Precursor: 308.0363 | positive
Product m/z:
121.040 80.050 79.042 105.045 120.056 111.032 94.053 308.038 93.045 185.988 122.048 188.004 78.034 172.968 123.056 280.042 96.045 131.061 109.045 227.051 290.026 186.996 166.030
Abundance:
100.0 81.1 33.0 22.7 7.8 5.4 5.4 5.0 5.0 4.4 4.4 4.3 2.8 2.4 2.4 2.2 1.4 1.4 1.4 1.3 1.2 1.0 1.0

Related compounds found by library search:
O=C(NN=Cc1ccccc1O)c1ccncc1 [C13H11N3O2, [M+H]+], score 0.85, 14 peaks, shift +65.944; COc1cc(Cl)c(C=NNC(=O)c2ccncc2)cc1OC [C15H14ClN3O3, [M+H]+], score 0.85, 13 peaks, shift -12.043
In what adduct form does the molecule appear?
[M+H]+
Candidate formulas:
C12H9F4NO2S (0.0 ppm), C11H12Cl2FN3O2 (-0.1 ppm), C7H15FNO7PS (-0.2 ppm), C14H11Cl2N3O (+3.6 ppm); 33 CHNOPSFCl formulas within 5 ppm
What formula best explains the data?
C14H11Cl2N3O
Peak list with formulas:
121.040 C6H5N2O+, 80.050 C5H6N+, 79.042 C5H5N+
Identify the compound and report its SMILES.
CC(=NNC(=O)c1ccncc1)c1ccc(Cl)c(Cl)c1
Instrument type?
Orbitrap ID-X
Energy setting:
45% (normalized)
